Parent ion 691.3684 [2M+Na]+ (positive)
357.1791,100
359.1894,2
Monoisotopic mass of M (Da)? 334.1893. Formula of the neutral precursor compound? C18H26N2O4. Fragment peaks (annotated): 357.1791 C18H26N2NaO4+. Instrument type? Bruker timsTOF Pro 2. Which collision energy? stepped 20/40/60 eV. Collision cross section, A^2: 266.9.
